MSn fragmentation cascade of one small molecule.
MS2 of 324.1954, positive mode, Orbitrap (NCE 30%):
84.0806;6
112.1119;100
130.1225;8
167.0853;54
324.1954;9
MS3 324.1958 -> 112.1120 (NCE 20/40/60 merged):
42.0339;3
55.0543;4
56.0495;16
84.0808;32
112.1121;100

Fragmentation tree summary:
C21H26NO2+ -(C14H12O2)-> C7H14N+
What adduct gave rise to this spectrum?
[M+H]+
Molecular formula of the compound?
C21H25NO2
Q: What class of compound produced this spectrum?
Diphenylmethanes
SMILES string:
CCN1CCCC(OC(=O)C(c2ccccc2)c2ccccc2)C1
Name:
piperidolate
